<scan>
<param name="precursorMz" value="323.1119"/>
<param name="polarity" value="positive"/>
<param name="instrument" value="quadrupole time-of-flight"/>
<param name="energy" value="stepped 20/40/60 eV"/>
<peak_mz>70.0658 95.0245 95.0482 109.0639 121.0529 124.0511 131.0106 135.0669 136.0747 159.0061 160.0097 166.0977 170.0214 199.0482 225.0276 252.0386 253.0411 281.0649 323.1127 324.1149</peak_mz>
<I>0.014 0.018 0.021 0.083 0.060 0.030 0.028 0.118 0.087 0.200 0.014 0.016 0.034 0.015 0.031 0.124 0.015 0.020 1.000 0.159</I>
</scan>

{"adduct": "[M+H]+", "formula": "C15H13F3N4O", "fragments": "252.0386 C11H5F3N3O+; 159.0061 C7H2F3O+; 135.0669 C6H7N4+", "smiles": "O=C(Nc1cncnc1N1CCCC1)c1ccc(F)c(F)c1F"}
